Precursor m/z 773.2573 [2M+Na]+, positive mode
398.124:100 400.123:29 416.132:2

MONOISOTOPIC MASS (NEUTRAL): 375.1350. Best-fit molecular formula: C19H22ClN3O3. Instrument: Bruker timsTOF Pro 2. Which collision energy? 40 eV. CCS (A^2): 273.2.
